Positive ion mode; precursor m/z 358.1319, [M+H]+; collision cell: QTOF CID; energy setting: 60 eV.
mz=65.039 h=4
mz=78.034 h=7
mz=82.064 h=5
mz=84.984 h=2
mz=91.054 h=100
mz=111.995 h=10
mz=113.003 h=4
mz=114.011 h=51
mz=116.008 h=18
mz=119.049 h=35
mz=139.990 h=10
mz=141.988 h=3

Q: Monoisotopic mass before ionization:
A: 357.1244
Q: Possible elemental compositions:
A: C10H22ClFN7O2P (+0.3 ppm), C19H20ClN3O2 (+0.6 ppm), C15H21FN3O4P (-2.1 ppm), C16H21ClFN3O3 (-2.6 ppm), C13H21F2NO8 (+3.1 ppm); 71 CHNOPSFCl formulas within 10 ppm
Q: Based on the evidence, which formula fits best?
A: C19H20ClN3O2
Q: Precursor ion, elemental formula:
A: C19H21ClN3O2+
Q: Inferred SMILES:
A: c1nccc(C(=O)N2CCC(NC(=O)c3ccccc3C)CC2)c1Cl
